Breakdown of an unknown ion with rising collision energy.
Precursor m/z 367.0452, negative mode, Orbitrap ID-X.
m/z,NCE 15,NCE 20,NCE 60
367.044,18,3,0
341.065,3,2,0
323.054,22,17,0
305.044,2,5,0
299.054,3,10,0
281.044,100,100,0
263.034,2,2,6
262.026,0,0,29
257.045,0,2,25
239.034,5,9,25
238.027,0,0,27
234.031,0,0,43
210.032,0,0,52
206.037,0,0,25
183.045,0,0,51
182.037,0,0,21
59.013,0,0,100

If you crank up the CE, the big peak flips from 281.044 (C16H9O5-) to 59.013 (C2H3O2-).
ADDUCT	[M-H]-
FRAGMENTS	323.054 C18H11O6-, 299.054 C16H11O6-, 281.044 C16H9O5-, 262.026 C16H6O4-, 257.045 C14H9O5-, 239.034 C14H7O4-, 238.027 C14H6O4-, 234.031 C15H6O3-
FORMULA	C19H12O8
NAME	Diacerein
SMILES	CC(=O)Oc1cccc2c1C(=O)c1c(OC(C)=O)cc(C(=O)O)cc1C2=O
